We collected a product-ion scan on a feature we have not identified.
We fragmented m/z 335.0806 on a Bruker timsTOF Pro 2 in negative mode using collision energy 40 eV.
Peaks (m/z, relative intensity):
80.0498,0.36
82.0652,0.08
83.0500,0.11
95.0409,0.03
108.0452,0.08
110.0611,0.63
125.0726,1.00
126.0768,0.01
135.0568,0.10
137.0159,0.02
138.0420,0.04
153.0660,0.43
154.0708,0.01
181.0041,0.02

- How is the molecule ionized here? [M-H]-
- Molecular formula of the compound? C16H17ClN2O4
- In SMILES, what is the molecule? CC(C)c1ocnc1C(=O)NC(CC(=O)O)c1ccc(Cl)cc1
